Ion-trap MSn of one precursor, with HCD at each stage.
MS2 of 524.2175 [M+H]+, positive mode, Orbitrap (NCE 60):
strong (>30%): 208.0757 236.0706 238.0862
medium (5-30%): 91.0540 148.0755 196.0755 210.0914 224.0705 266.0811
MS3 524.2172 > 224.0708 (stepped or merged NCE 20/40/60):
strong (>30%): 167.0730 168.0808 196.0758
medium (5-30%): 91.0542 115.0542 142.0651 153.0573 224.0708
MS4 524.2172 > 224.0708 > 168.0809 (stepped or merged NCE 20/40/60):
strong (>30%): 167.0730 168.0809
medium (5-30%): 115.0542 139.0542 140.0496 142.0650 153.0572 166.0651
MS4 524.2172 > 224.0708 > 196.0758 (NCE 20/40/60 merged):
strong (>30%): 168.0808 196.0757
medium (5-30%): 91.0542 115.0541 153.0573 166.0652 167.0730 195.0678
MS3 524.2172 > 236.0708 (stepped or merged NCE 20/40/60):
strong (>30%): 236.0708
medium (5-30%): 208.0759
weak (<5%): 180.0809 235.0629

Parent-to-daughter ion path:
C31H30N3O5+ -(C17H20N2O3)-> C14H10NO2+ -(C2O2)-> C12H10N+
C31H30N3O5+ -(C17H20N2O3)-> C14H10NO2+ -(CO)-> C13H10NO+
C31H30N3O5+ -(C16H20N2O3)-> C15H10NO2+
formula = C31H29N3O5
class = Diazanaphthalenes / Benzodiazines
smiles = COc1ccc(C2Nc3cccc(O)c3C(=O)N2Cc2ccccc2)cc1COc1ccc(NC(C)=O)cc1
